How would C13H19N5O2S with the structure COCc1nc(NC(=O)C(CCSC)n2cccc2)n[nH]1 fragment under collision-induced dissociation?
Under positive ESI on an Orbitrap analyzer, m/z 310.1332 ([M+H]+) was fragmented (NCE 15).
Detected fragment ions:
106.065 | 64% = C7H8N+
129.077 | 4% = C4H9N4O+
154.068 | 100% = C8H12NS+
202.108 | 2% = C10H12N5+
210.082 | 6%
223.090 | 4%
230.104 | 4% = C11H12N5O+
250.112 | 4% = C11H16N5S+
261.081 | 12% = C12H13N4OS+
262.130 | 8% = C12H16N5O2+
278.107 | 7% = C12H16N5OS+
310.133 | 40% = C13H20N5O2S+
